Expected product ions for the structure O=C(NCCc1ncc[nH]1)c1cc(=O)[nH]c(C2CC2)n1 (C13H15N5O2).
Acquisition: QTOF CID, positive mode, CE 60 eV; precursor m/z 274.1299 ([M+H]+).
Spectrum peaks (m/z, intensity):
M/Z Intensity Annotation
95.060 1.000 C5H7N2+
68.049 0.083
82.053 0.057 C4H6N2+
69.045 0.036 C3H5N2+
